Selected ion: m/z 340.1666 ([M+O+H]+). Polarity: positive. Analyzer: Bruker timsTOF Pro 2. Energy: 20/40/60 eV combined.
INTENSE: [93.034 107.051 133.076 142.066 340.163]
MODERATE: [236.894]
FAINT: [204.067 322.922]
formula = C19H21N3O2
precursor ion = C19H22N3O3+
fragments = 142.066 C10H8N+, 133.076 C8H9N2+, 107.051 C7H7O+, 93.034 C6H5O+
rdbe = 11
groups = amide, benzene ring, pyrrolidine, pyrimidine
smiles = c1cccc(OC2CCN(C(=O)c3cnc(C)nc3C3CC3)C2)c1
